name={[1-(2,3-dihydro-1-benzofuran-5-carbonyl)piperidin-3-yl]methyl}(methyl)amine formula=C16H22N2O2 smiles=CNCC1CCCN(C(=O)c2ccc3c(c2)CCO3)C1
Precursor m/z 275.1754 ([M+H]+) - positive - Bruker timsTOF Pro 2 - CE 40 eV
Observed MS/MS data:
91.055 6 C7H7+
119.050 7 C8H7O+
147.045 100 C9H7O2+
